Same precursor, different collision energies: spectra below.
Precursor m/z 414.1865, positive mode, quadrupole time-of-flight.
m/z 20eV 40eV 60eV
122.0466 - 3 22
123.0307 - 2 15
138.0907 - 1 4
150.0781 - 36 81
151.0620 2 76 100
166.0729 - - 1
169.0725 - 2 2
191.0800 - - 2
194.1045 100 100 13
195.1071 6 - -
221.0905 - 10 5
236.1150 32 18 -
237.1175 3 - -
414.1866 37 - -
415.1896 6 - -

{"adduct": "[M+H]+", "fragments": "236.1150 C10H14N5O2+; 221.0905 C9H12F3N2O+; 151.0620 C6H7N4O+; 123.0307 C4H3N4O+; 122.0466 C4H4N5+", "formula": "C17H22F3N7O2", "smiles": "Cc1nn(CC(F)(F)F)c(C)c1C1COCCN1C(=O)c1nc2n(n1)CCCN2"}
